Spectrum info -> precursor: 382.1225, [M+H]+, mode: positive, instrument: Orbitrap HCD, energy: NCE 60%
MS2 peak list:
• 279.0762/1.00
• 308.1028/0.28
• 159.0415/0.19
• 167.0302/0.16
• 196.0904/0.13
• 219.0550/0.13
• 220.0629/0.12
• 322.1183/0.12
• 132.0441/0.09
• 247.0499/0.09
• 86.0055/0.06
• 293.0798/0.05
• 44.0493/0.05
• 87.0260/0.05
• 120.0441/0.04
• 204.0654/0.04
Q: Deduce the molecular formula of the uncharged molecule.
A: C20H19N3O3S
Q: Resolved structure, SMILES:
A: COC(=O)c1ccc2c(=O)n(-c3ccccc3)c(N3CCSCC3)nc2c1
